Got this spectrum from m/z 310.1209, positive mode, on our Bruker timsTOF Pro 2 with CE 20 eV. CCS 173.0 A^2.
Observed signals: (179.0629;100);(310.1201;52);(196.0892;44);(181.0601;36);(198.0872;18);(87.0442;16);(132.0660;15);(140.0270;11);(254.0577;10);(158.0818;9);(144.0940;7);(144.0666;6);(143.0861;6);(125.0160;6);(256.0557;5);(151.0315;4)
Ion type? [M+H]+
Neutral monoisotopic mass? 309.1132
Annotate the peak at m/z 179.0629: C11H12Cl+
Which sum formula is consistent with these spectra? C16H20ClNO3
What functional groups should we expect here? amide, benzene ring, aryl chloride
Please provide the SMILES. CC1CC1C(NC(=O)C1COCCO1)c1ccc(Cl)cc1
Identify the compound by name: N-[(4-chlorophenyl)(2-methylcyclopropyl)methyl]-1,4-dioxane-2-carboxamide
